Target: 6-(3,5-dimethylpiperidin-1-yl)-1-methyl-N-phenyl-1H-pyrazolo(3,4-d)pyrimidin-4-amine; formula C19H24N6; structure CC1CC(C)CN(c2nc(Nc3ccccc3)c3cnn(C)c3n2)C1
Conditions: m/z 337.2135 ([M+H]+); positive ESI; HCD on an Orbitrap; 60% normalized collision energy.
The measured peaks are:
224.0934=1.00 = C12H10N5+
55.0543=0.73 = C4H7+
253.1199=0.56 = C13H13N6+
241.1199=0.39 = C12H13N6+
293.1513=0.20 = C16H17N6+
199.0982=0.19 = C11H11N4+
337.2141=0.14 = C19H25N6+
335.1984=0.13
69.0699=0.13 = C5H9+
239.1044=0.11 = C12H11N6+
123.0667=0.07
148.0620=0.06 = C6H6N5+
112.1122=0.06 = C7H14N+
95.0492=0.04
97.1013=0.04 = C7H13+
114.1279=0.03 = C7H16N+
